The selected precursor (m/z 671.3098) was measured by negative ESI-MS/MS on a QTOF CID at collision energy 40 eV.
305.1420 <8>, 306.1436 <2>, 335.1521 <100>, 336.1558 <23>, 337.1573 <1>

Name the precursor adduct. [2M-H]-
Which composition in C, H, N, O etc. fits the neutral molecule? C19H20N4O2
Substructures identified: amide; alcohol; benzene ring
Connectivity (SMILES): CCc1nc(-c2ccc(C(=O)NC(CO)c3ccccc3)cc2)n[nH]1
Name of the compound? 4-(5-ethyl-1H-1,2,4-triazol-3-yl)-N-(2-hydroxy-1-phenylethyl)benzamide
